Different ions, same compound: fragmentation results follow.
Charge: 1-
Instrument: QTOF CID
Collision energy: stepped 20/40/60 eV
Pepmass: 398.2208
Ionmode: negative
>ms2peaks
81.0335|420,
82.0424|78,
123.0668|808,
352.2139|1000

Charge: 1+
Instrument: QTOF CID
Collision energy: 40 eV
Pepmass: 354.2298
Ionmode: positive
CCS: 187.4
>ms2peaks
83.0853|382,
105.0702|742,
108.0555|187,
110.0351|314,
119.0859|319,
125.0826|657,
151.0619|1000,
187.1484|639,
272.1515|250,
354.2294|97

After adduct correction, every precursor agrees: 353.2226 from 398.2208 as [M+HCOO]-; 353.2225 from 354.2298 as [M+H]+.
1. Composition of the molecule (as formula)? C20H27N5O
2. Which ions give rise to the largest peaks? from the [M+H]+ precursor, 187.1484 C14H19+; 151.0619 C6H7N4O+; 125.0826 C5H9N4+; 105.0702 C8H9+; 83.0853 C6H11+
3. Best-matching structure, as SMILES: O=C(NCCc1ccc(C2CCCCC2)cc1)N1CCn2ncnc2C1
